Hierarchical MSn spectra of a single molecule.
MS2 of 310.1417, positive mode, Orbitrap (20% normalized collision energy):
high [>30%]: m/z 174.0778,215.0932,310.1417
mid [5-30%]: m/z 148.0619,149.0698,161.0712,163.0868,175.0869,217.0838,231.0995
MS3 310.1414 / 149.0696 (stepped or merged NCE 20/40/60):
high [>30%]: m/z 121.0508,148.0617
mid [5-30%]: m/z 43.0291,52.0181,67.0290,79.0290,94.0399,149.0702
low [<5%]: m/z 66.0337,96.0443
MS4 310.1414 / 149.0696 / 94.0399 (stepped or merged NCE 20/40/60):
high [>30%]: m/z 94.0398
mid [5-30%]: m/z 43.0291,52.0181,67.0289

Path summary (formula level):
C15H16N7O+, minus C9H9N2O gives C6H7N5+
Precursor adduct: [M+H]+
Best-fit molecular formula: C15H15N7O
Connectivity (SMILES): CN(C(=O)c1ccccn1)C1CN(c2ccc3nncn3n2)C1
